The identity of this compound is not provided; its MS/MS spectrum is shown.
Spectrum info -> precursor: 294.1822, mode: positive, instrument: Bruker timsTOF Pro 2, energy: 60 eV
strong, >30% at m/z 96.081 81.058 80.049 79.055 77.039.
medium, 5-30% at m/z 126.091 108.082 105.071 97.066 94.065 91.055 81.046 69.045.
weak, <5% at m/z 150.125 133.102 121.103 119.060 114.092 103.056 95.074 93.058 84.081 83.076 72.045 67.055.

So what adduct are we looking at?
[M+H]+
From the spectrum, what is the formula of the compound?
C15H23N3O3
Translate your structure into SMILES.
O=C(COCC1CC1)NC1CC(Cn2ccnc2)CC1O
What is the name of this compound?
rac-2-(cyclopropylmethoxy)-N-[(1R,2R)-2-hydroxy-4-[(1H-imidazol-1-yl)methyl]cyclopentyl]acetamide
